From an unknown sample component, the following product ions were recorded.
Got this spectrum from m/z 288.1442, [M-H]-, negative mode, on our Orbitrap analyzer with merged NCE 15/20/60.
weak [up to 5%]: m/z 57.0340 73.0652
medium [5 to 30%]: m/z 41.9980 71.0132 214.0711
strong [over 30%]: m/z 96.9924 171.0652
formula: C13H23NO6
smiles: CC(C)(C)OC(=O)CC(NC(=O)OC(C)(C)C)C(=O)O
name: BOC-D-ASP(OTBU)-OH
